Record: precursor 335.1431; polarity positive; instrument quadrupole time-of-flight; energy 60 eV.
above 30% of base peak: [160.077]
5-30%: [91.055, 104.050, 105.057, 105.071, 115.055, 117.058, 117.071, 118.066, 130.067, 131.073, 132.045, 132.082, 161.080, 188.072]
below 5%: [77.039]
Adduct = [M+H]+
Formula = C17H22N2O3S
Smiles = c1(C(=O)N2CCS(=O)C(C)(C)C2)cccc(N2CCCC2=O)c1
